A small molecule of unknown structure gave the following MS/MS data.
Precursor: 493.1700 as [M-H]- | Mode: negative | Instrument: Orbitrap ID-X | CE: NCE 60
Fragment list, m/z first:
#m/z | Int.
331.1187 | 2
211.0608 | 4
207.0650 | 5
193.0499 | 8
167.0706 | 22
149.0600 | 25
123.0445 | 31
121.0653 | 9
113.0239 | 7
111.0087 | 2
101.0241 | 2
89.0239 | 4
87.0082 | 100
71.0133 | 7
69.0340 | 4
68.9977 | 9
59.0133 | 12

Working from [M-H]-: M = 493.1700 + 1.0073 = 494.1773 Da.
The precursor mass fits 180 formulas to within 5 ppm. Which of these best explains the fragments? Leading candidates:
C17H27FN6O10 0.0 ppm, 100%
C13H23F5N10O5 -0.1 ppm, 100%
C21H22N10O5 -0.4 ppm, 100%
C24H30O11 -3.1 ppm, 99%
Parsimony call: C24H30O11 (-3.1 ppm, RDBE 10) beats C21H22N10O5, which covers the fragments equally but needs more heteroatom kinds.
My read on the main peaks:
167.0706 C9H11O3-, loss of C15H18O8
149.0600 C9H9O2-, loss of C15H20O9
123.0445 C7H7O2-, loss of C17H22O9
87.0082 C3H3O3-, loss of C21H26O8
59.0133 C2H3O2-, loss of C22H26O9; acetate or sugar cross-ring ion
These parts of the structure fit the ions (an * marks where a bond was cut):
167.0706 *C(=O)OCCc1ccc(O)cc1
What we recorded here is Syringopicroside, with formula C24H30O11 and SMILES CC1C(=O)CC2C(C(=O)OCCc3ccc(O)cc3)=COC(OC3OC(CO)C(O)C(O)C3O)C12.
What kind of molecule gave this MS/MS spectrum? Lipids and lipid-like molecules / Prenol lipids
